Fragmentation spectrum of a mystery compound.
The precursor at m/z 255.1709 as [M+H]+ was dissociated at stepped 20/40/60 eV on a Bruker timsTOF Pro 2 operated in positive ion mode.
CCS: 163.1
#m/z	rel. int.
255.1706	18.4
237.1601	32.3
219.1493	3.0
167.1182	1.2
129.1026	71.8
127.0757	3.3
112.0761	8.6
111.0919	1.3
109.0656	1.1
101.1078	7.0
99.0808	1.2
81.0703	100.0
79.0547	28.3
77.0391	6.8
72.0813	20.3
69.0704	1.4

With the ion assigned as [M+H]+, the free molecule has mass 255.1709 - 1.0073 = 254.1636.
Neutral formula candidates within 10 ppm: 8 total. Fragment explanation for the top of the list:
C13H22N2O3 +2.3 ppm, 99%
C8H23ClN6O +5.7 ppm, 21%
C7H23N6O2P +6.3 ppm, 48%
C11H19FN6 -7.5 ppm, 58%
Annotation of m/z 237.1601 as C13H21N2O2+ requires C13H22N2O3; C11H19FN6 cannot supply it.
C13H22N2O3 was retained as the molecular formula: +2.3 ppm, RDBE 4, best fragment agreement.
Fragments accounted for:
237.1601 C13H21N2O2+, loss of water (H2O)
129.1026 C6H13N2O+, loss of C7H10O2
127.0757 C7H11O2+, loss of C6H12N2O
112.0761 C6H10NO+, loss of C7H13NO2
101.1078 C5H13N2+, loss of C8H10O3
81.0703 C6H9+, loss of C7H14N2O3
79.0547 C6H7+, loss of C7H16N2O3
77.0391 C6H5+, loss of C7H18N2O3
72.0813 C4H10N+, loss of C9H13NO3; valine immonium
Q: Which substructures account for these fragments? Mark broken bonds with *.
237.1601 *C1CCC(C(=O)NC2C(=O)NCC2(C)C)CC1
129.1026 *NC1C(=O)NCC1(C)C
127.0757 *C(=O)C1CCC(O)CC1
112.0761 *C1C(=O)NCC1(C)C
Compound: CC1(C)CNC(=O)C1NC(=O)C1CCC(O)CC1; Formula: C13H22N2O3
